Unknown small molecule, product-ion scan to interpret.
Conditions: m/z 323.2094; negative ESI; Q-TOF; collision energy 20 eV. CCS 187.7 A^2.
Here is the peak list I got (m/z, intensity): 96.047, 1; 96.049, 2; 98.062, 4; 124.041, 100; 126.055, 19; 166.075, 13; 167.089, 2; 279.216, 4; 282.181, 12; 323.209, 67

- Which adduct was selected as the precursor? [M-H]-
- Elemental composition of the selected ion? C16H27N4O3-
- Key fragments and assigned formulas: 282.181 C14H24N3O3-, 166.075 C8H10N2O2-, 98.062 C5H8NO-
- So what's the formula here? C16H28N4O3
- double_bond_equivalents: 5
- SMILES: Cc1noc(C(C)C)c1NC(=O)N1CCC(N(C)CCO)C1C
